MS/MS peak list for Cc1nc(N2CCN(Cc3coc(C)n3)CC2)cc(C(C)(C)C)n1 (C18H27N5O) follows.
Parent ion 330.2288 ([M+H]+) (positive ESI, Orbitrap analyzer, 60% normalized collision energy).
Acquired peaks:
68.0491 53 C4H6N+
96.0441 33 C5H6NO+
109.1009 13
151.1229 12 C9H15N2+
162.1025 9 C9H12N3+
164.1181 12 C9H14N3+
176.1183 11 C10H14N3+
177.1261 37 C10H15N3+
178.1339 12 C10H16N3+
179.1418 19 C10H17N3+
192.1496 100 C11H18N3+
218.1654 12 C13H20N3+
